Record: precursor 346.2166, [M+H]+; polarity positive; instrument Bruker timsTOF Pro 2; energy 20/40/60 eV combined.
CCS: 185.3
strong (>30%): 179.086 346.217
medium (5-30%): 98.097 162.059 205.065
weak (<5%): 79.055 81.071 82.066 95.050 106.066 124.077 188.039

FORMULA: C16H31N3O3S
SMILES: CC1(C)CCC(CNC(=O)N2CCC(CS(N)(=O)=O)CC2)CC1
